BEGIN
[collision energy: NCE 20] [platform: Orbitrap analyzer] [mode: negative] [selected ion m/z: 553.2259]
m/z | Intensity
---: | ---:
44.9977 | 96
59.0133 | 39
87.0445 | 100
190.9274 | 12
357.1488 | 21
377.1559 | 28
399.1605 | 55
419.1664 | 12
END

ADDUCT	[M+HCOO]-
CANDIDATE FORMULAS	C18H36F3N4O7P (+0.6 ppm), C27H34F2O7 (+0.9 ppm), C18H39F2N4O6PS (-3.7 ppm), C23H34ClFN8S (-4.5 ppm); 152 CHNOPSFCl formulas within 5 ppm
FORMULA	C27H34F2O7
FRAGMENTS	87.0445 C4H7O2-; 59.0133 C2H3O2-; 44.9977 CHO2-
DIAGNOSTIC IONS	59.0133 = acetate or sugar cross-ring ion
RDBE	10
CLASS	Pregnane steroids
SMILES	CCCC(=O)OC1(C(=O)COC(C)=O)CCC2C3CC(F)C4=CC(=O)C=CC4(C)C3(F)C(O)CC21C
NAME	difluprednate
